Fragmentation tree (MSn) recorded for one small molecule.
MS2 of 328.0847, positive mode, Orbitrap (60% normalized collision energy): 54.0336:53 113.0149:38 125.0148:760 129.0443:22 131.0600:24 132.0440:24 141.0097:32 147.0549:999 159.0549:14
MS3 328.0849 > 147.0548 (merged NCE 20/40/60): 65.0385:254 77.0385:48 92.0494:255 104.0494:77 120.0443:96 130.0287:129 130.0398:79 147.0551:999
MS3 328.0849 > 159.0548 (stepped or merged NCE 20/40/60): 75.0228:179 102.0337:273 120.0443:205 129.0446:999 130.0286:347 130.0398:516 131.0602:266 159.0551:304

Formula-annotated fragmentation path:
C17H15ClN3O2+ -(C9H8ClNO)-> C8H7N2O+
C17H15ClN3O2+ -(C8H8ClNO)-> C9H7N2O+
adduct: [M+H]+
formula: C17H14ClN3O2
smiles: c12ccccc1ncn(CC(=O)NCc1ccc(Cl)cc1)c2=O
